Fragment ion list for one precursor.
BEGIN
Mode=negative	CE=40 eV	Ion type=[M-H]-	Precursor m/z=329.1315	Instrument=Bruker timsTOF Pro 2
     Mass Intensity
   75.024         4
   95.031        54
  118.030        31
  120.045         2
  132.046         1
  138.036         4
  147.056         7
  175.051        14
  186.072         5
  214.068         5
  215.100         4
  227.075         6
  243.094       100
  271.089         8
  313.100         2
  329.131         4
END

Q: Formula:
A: C18H19FN2O3
Q: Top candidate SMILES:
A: CC(C)(O)C(=O)NCc1cccc(NC(=O)c2cccc(F)c2)c1
